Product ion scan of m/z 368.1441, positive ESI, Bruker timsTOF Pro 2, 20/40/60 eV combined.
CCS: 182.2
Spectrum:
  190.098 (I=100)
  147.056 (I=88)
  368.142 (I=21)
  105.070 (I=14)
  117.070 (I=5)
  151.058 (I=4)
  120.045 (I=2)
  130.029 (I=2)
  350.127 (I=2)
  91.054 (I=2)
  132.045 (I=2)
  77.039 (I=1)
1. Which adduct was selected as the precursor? [M+H]+
2. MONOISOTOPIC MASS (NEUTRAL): 367.1354
3. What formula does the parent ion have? C20H22N3O2S+
4. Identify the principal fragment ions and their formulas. 190.098 C10H12N3O+, 147.056 C8H7N2O+, 105.070 C8H9+
5. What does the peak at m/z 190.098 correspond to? C10H12N3O+
6. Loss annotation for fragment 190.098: C10H10OS
7. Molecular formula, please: C20H21N3O2S
8. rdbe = 12
9. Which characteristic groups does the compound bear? amide; thioether; benzene ring; pyrimidine
10. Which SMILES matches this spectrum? CN(Cc1nc2ccccc2c(=O)[nH]1)C(=O)CSCCc1ccccc1
